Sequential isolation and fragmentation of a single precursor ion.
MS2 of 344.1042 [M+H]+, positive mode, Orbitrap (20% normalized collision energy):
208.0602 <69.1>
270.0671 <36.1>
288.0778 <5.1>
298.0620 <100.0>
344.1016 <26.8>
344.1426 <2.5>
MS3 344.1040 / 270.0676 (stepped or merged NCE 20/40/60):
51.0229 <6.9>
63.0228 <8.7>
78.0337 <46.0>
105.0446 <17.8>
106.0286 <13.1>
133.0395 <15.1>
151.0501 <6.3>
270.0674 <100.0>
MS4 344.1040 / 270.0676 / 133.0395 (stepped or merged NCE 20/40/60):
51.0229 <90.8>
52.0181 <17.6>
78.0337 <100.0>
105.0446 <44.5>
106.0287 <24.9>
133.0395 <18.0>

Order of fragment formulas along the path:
C17H15FN3O4+, minus C3H6O2 gives C14H9FN3O2+
FORMULA: C17H14FN3O4
SMILES: CCOC(=O)Cn1cc(-c2nc(-c3ccccc3F)no2)ccc1=O
